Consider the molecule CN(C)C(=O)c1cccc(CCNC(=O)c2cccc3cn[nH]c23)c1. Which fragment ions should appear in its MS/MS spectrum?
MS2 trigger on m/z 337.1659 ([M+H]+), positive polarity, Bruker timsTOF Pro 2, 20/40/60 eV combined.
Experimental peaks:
major [above 30% of base peak]: [145.0401, 292.1089, 337.1669, 117.0451]
moderate [5-30%]: [90.0341, 148.0763, 131.0496, 275.0823, 103.0545, 263.0819, 91.0544, 235.0867, 176.1076, 319.1558]
minor [below 5%]: [77.0388, 120.0813, 219.1130, 234.0795, 174.0555, 260.0593]
CCS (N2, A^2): 175.9
